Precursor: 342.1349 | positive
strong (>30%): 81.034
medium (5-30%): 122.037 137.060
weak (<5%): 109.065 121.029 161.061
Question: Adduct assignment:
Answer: [M+H]+
Question: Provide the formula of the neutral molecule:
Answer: C19H19NO5
Question: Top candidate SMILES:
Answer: c1ccc(CN(Cc2ccco2)C(=O)COc2ccccc2OC)o1
Question: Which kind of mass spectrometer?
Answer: Bruker timsTOF Pro 2
Question: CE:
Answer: 40 eV
